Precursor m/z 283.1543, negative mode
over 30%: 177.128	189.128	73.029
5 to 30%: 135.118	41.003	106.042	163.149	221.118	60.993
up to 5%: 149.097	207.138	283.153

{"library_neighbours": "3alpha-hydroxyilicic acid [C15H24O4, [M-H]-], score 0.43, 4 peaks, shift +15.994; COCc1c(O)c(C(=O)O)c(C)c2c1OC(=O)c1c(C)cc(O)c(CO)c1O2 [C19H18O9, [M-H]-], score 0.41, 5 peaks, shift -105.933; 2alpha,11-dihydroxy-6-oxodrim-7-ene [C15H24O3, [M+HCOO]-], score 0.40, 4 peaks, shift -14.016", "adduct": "[M-H]-", "formula": "C15H24O5", "fragments": "189.128 C13H17O-; 177.128 C12H17O-; 135.118 C10H15-; 73.029 C3H5O2-; 41.003 C2HO-", "smiles": "O=C(O)C(CO)C(C=CC=CCCC)CCC(=O)OC", "instrument": "Orbitrap ID-X", "collision_energy": "30% (normalized)"}
